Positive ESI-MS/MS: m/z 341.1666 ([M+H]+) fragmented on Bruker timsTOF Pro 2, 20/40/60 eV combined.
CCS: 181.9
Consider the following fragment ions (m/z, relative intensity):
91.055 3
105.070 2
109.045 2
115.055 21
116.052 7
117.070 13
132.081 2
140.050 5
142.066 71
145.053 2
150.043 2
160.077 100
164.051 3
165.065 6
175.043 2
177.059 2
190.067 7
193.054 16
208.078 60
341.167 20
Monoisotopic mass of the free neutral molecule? 340.1587. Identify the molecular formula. C20H21FN2O2. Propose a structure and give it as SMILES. COc1cc2c(cc1F)CN(C(=O)N1CCc3ccccc3C1)CC2. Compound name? 7-fluoro-6-methoxy-2-(1,2,3,4-tetrahydroisoquinoline-2-carbonyl)-1,2,3,4-tetrahydroisoquinoline.
